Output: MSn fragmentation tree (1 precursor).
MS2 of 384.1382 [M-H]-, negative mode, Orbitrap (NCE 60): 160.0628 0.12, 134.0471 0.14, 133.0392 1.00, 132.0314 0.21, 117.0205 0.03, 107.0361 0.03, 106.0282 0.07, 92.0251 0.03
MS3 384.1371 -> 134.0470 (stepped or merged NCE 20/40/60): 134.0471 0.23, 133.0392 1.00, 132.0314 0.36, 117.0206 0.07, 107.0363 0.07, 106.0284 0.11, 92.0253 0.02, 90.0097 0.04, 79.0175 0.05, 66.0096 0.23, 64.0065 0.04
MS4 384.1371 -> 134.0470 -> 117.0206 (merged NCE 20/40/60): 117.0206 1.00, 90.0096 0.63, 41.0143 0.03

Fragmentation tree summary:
C21H15FN7- -(C16H11FN2)-> C5H4N5- -(H3N)-> C5HN4-
- Formula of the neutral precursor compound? C21H16FN7
- Compound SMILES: CC(Nc1ncnc2nc[nH]c12)c1cc2ccc(F)cc2nc1-c1ccccn1
